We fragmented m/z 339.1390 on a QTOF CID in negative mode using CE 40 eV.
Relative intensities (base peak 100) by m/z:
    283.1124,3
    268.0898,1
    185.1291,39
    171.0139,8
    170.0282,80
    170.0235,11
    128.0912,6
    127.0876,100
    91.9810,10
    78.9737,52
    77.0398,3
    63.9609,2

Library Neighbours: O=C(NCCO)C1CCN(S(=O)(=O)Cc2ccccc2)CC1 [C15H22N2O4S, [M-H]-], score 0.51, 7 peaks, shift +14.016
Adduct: [M-H]-
Formula: C16H24N2O4S
Smiles: O=C(NCCCO)C1CCN(S(=O)(=O)Cc2ccccc2)CC1
Name: N-(3-hydroxypropyl)-1-phenylmethanesulfonylpiperidine-4-carboxamide
